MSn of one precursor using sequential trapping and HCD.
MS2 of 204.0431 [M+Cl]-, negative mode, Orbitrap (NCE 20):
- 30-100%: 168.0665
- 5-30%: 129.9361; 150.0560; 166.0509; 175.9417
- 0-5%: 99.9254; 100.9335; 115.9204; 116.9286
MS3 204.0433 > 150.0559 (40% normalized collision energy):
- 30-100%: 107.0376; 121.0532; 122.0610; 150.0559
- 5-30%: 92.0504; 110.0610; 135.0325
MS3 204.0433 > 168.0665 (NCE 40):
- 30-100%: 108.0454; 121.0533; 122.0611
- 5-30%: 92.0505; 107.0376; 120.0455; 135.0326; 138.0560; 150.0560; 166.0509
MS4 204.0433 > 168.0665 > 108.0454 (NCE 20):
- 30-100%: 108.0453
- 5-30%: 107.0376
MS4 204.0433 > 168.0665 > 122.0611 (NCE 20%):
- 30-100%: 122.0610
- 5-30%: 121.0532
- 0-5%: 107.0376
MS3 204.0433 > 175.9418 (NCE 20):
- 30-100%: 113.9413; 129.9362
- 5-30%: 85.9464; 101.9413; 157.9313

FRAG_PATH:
C8H11ClNO3- -(ClH3O)-> C8H8NO2-
C8H11ClNO3- -(ClH)-> C8H10NO3- -(C2H4O2)-> C6H6NO-
C8H11ClNO3- -(ClH)-> C8H10NO3- -(CH2O2)-> C7H8NO-
formula	C8H11NO3
class	Pyridines and derivatives / Pyridoxines
np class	Alkaloids / Nicotinic acid alkaloids / Pyridine alkaloids
name	pyridoxine
smiles	Cc1ncc(CO)c(CO)c1O
